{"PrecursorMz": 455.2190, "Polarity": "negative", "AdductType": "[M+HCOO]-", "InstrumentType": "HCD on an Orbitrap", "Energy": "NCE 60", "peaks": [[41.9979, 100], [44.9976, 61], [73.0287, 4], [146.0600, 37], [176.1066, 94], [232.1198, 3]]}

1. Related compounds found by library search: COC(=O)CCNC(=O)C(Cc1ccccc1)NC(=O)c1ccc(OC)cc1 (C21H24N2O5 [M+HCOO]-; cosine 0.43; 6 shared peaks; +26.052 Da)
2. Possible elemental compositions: C24H30N2O4 (+0.6 ppm), C17H36ClN4O3P (-1.4 ppm), C20H34F3O3P (+2.5 ppm), C19H31ClN6O2 (+2.7 ppm), C25H31FN2S (+3.9 ppm); 38 CHNOPSFCl formulas within 5 ppm
3. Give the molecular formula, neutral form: C24H30N2O4
4. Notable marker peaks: 41.9979 = cyanate
5. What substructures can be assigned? ester, amide, methoxy, benzene ring
6. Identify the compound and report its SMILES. COC(=O)CCNC(=O)C(Cc1ccccc1)NC(=O)c1ccc(C(C)(C)C)cc1
